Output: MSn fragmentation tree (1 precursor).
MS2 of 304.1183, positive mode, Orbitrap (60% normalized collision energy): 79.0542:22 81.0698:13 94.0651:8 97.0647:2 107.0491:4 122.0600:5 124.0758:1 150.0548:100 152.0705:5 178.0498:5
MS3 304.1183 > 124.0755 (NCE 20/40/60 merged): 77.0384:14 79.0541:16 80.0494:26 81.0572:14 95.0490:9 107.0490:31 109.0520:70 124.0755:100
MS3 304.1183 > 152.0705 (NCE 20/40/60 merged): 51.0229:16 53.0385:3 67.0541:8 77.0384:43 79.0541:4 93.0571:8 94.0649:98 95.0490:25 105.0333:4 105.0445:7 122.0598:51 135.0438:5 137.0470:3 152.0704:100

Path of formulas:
C16H18NO5+ -(C9H8O4)-> C7H10NO+
C16H18NO5+ -(C8H8O3)-> C8H10NO2+
Adduct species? [M+H]+
Elemental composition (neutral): C16H17NO5
Can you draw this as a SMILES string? Cc1cc2c(cc1NC(=O)C1CC=CCC1C(=O)O)OCO2
